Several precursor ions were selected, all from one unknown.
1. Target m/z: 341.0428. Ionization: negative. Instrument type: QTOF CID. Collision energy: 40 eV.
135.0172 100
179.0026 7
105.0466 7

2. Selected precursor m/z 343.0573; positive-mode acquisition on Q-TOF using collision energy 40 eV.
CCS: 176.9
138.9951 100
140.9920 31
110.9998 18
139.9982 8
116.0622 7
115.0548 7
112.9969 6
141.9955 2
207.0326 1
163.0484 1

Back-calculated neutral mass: 342.0501 from 341.0428 as [M-H]-; 342.0500 from 343.0573 as [M+H]+.
Formula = C14H10ClF3N4O
Fragments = from the [M-H]- precursor, 179.0026 C8H4ClN2O-; 135.0172 C4H2F3N2-
Smiles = CC(c1nnc(-c2cccc(Cl)c2)o1)n1ccc(C(F)(F)F)n1
Name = 2-(3-chlorophenyl)-5-{1-[3-(trifluoromethyl)-1H-pyrazol-1-yl]ethyl}-1,3,4-oxadiazole
